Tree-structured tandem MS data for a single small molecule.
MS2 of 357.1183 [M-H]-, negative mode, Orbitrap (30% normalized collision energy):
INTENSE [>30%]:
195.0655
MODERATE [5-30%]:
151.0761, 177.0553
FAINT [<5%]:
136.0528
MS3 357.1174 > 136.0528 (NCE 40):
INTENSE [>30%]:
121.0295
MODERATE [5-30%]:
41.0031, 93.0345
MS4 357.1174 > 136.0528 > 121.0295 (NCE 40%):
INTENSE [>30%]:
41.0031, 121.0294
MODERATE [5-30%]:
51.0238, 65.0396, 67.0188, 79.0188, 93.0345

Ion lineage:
C16H21O9- -(C8H13O7)-> C8H8O2- -(CH3)-> C7H5O2-
FORMULA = C16H22O9
CLASS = Organooxygen compounds / Carbohydrates and carbohydrate conjugates
SMILES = c1(CCC(=O)O)ccc(OC)cc1OC1OC(CO)C(O)C(O)C1O
